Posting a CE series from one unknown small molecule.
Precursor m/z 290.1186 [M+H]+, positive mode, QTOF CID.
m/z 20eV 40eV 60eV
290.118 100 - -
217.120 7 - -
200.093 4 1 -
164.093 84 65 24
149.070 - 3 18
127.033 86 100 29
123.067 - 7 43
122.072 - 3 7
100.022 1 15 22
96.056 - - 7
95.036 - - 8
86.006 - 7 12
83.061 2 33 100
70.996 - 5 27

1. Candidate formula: C12H15N7S
2. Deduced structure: CCc1cc(NCc2csc(NC)n2)n2ncnc2n1
